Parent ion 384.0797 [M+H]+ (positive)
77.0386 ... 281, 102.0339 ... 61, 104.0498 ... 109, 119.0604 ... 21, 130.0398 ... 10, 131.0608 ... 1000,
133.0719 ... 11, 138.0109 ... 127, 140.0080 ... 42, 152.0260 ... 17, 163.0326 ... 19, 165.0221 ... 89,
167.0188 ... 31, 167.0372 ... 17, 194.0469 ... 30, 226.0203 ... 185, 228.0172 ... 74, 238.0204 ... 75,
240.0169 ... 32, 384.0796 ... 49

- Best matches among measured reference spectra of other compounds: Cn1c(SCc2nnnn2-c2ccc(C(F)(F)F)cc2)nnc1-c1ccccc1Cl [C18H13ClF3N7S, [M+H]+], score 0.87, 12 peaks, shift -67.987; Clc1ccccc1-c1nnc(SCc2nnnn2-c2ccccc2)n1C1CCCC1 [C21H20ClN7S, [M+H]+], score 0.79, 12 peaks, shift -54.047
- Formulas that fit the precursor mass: C17H14ClN7S (+1.1 ppm), C16H19Cl2N5S (-3.7 ppm), C13H13F4N3O6 (-4.2 ppm), C12H17NO13 (+6.4 ppm); 169 CHNOPSFCl formulas within 10 ppm
- What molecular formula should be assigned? C17H14ClN7S
- Identify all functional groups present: thioether; benzene ring; aryl chloride
- Structure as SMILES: c1(SCc2nnnn2-c2ccccc2)nnc(-c2ccccc2Cl)n1C
- Name: 5-({[5-(2-chlorophenyl)-4-methyl-4H-1,2,4-triazol-3-yl]sulfanyl}methyl)-1-phenyl-1H-1,2,3,4-tetrazole
- Which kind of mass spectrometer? Bruker timsTOF Pro 2
- Which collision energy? stepped 20/40/60 eV
- Collision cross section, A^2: 190.6
